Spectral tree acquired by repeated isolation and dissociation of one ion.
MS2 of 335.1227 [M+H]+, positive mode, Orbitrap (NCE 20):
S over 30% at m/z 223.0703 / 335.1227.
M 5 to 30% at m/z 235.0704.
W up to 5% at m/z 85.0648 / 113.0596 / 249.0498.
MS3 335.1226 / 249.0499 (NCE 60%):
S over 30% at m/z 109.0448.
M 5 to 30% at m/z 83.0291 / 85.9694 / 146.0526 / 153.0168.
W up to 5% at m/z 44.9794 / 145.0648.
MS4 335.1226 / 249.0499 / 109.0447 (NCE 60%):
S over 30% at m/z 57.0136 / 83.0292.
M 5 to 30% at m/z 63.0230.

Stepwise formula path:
C17H20FN2O2S+, minus C5H10O gives C12H10FN2OS+, minus C5H4N2OS gives C7H6F+
formula	C17H19FN2O2S
smiles	C1COCC(C(=O)Nc2nc(C)c(Cc3ccc(F)cc3)s2)C1
